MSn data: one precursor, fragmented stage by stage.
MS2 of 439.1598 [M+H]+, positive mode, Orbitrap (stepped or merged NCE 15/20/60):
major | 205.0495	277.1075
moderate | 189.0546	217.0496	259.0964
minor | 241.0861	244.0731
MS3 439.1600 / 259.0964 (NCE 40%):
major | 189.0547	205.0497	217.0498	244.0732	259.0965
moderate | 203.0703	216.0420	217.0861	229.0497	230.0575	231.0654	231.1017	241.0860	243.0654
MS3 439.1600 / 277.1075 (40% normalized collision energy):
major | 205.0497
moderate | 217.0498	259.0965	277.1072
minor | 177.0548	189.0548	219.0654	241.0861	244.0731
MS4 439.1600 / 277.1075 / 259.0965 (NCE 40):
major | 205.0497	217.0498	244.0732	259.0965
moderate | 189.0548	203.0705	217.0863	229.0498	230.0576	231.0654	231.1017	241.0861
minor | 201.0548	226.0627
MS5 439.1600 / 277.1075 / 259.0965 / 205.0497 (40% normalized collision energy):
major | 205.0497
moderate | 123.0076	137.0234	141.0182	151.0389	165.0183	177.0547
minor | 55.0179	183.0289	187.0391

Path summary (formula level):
C21H27O10+, minus C6H12O6 gives C15H15O4+
C21H27O10+, minus C6H10O5 gives C15H17O5+, minus H2O gives C15H15O4+, minus C4H6 gives C11H9O4+
{"formula": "C21H26O10", "smiles": "Cc1cc(=O)c2c(O)c3c(cc2o1)OC(C(C)(C)OC1OC(CO)C(O)C(O)C1O)C3", "name": "Monnieriside g"}
